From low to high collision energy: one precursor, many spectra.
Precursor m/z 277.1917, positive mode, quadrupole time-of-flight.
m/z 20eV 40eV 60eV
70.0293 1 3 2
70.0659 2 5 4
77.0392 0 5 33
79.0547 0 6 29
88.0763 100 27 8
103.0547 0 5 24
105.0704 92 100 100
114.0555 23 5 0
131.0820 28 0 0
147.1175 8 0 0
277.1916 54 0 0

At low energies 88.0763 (C4H10NO+) dominates the spectrum; 105.0704 (C8H9+) does so at high energies.
Q: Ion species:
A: [M+H]+
Q: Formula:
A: C16H24N2O2
Q: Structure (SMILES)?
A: CCC(Cc1ccc(C)cc1)NC(=O)N1CCOCC1
